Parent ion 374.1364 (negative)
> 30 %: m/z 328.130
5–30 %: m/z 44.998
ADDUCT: [M+HCOO]-
CANDIDATE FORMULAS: C14H20FN3O5 (-1.5 ppm), C17H19N3O4 (+1.9 ppm), C15H21F2N3OS (+2.6 ppm), C20H18F3N (-2.8 ppm), C15H24FN3S2 (-4.2 ppm); 22 CHNOPSFCl formulas within 5 ppm
FORMULA: C17H19N3O4
PRECURSOR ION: C18H20N3O6-
FRAGMENTS: 328.130 C17H18N3O4-, 44.998 CHO2-
NEUTRAL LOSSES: CH2O2 (formic acid from the adduct) to 328.130
SMILES: O=C(Nc1cnn(CC2CCOCC2)c1)c1ccc2c(c1)OCO2
INSTRUMENT: Orbitrap ID-X
COLLISION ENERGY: NCE 15%
